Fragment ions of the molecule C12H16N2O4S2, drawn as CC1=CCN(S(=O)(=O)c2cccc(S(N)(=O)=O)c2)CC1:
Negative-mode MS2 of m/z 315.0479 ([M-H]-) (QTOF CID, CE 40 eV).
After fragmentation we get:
mz[78.974]=8 = HNO2S-
mz[79.982]=15 = H2NO2S-
mz[91.043]=5
mz[92.051]=4
mz[155.005]=100 = C6H5NO2S-
mz[219.974]=12 = C6H6NO4S2-
mz[234.986]=7 = C6H7N2O4S2-
